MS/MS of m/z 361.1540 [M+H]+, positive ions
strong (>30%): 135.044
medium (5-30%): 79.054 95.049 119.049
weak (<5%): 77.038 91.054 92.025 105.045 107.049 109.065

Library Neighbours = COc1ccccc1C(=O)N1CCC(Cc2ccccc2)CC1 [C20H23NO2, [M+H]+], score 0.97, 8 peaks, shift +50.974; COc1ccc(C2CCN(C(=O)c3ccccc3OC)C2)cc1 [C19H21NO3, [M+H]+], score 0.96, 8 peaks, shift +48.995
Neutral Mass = 360.1474
Candidate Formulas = C22H20N2O3 (-1.9 ppm), C11H25FN4O6S (-3.2 ppm), C13H28O9S (+3.7 ppm), C16H25ClN2O5 (+4.2 ppm); 44 CHNOPSFCl formulas within 5 ppm
Formula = C22H20N2O3
Fragments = 135.044 C8H7O2+, 119.049 C8H7O+, 95.049 C6H7O+
Smiles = COc1ccccc1C(=O)Nc1cccc(NC(=O)c2cccc(C)c2)c1
Instrument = Orbitrap ID-X
Collision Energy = 60% (normalized)
